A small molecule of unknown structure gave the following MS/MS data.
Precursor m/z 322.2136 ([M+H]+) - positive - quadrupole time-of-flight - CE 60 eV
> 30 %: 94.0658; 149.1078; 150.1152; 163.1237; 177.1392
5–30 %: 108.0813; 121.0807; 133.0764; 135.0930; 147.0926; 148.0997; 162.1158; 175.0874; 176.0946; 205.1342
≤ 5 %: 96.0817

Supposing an [M+H]+ ion, M works out to 322.2136 - 1.0073 = 321.2063 Da.
15 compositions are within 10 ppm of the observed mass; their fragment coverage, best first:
C17H27N3O3 +3.4 ppm, 97%
C15H24FN7 -4.4 ppm, 93%
C10H24FN9O2 +8.2 ppm, 52%
Assigning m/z 175.0874 as C10H11N2O+ works for C17H27N3O3; the same peak has no subformula in C15H24FN7.
Formula C17H27N3O3 matches the most product ion signal (+3.4 ppm, 6 rings plus double bonds).
Fragment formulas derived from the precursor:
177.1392 C11H17N2+, loss of C6H11NO3
163.1237 C10H15N2+, loss of C7H13NO3
150.1152 C9H14N2+, loss of C8H14NO3
149.1078 C9H13N2+, loss of C8H15NO3
94.0658 C6H8N+, loss of C11H20N2O3
Fragment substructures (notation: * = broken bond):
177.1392 *Cc1c(C)nc(C(C)CC)nc1C
163.1237 *c1c(C)nc(C(C)CC)nc1C
What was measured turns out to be Cc1nc(C(C)CC)nc(C)c1CC(=O)N1CC(O)CC1CO, i.e. C17H27N3O3.
